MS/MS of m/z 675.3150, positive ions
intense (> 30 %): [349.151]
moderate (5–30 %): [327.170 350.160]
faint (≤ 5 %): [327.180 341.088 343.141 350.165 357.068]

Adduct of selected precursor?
[2M+Na]+
So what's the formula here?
C19H22N2O3
Which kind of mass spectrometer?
Bruker timsTOF Pro 2
Which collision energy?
40 eV
CCS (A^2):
251.5
